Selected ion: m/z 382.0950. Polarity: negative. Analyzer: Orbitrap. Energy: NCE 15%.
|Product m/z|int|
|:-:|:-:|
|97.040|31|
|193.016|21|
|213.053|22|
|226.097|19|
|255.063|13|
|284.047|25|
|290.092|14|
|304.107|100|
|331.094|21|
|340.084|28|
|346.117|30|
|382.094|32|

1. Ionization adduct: [M-H]-
2. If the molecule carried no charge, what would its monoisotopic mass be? 383.1037
3. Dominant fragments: 346.117 C20H16N3O3-; 340.084 C18H15ClN3O2-; 331.094 C19H13N3O3-; 304.107 C18H14N3O2-; 255.063 C13H9N3O3-; 193.016 C9H6ClN2O-; 97.040 C4H5N2O-
4. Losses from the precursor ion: ClH (hydrogen chloride) to 346.117
5. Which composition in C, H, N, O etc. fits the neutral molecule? C20H18ClN3O3
6. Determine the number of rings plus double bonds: 13
7. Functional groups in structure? amide, benzene ring, aryl chloride
8. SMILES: Cc1cc(NC(=O)C(Cc2ccccc2)NC(=O)c2ccccc2Cl)no1
